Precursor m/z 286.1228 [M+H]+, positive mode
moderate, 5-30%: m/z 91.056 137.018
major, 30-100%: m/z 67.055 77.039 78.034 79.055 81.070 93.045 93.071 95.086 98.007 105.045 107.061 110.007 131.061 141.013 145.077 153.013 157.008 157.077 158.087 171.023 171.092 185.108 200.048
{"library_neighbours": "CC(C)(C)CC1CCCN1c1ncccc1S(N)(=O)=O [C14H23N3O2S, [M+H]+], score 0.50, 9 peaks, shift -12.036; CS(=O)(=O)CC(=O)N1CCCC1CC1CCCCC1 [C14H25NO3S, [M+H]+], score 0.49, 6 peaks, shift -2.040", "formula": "C12H19N3O3S", "fragments": "107.061 C6H7N2+; 95.086 C7H11+; 81.070 C6H9+", "smiles": "CC1(O)CCCN(c2ncccc2S(N)(=O)=O)CC1", "instrument": "Bruker timsTOF Pro 2", "collision_energy": "40 eV", "ccs": "156.3"}
